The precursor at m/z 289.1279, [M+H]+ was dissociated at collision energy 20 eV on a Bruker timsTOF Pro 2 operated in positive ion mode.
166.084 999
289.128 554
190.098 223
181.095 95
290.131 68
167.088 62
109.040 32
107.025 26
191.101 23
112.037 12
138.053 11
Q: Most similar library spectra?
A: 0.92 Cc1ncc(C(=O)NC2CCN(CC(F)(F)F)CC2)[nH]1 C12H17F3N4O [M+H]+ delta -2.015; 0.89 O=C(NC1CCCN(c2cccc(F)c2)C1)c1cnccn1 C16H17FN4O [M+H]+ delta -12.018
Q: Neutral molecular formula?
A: C12H15F3N4O
Q: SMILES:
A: c1ncncc1C(=O)NC1CCCN(CC(F)(F)F)C1
